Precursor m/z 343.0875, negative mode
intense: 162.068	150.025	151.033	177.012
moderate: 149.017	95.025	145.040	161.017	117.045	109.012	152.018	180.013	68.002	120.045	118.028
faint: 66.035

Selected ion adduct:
[M-H]-
Possible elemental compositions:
C17H22Cl2O3 (+0.5 ppm), C16H16N4O3S (+1.4 ppm), C17H9FN8 (+3.9 ppm), C18H17ClN2O3 (+5.8 ppm), C8H12F4N8O3 (-6.0 ppm); 94 CHNOPSFCl formulas within 10 ppm
Formula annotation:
C16H16N4O3S
Please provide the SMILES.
Cc1oc(C(N)=O)cc1-c1csc(NC(=O)C(C)n2cccc2)n1
Instrument:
Bruker timsTOF Pro 2
Energy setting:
60 eV
Collision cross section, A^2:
188.6
